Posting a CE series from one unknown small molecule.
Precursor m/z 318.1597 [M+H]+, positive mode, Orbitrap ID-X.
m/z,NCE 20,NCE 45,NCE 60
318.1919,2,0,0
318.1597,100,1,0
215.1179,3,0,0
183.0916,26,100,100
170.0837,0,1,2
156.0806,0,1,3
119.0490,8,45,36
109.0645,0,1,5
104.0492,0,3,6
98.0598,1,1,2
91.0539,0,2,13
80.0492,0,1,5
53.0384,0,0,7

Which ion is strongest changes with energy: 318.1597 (C20H20N3O+) at the low end, 183.0916 (C12H11N2+) at the high end.
Label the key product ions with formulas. 183.0916 C12H11N2+; 119.0490 C8H7O+; 91.0539 C7H7+
Which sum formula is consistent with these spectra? C20H19N3O
Candidate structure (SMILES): Cc1ccccc1C(=O)NCCc1cnc(-c2ccccc2)nc1
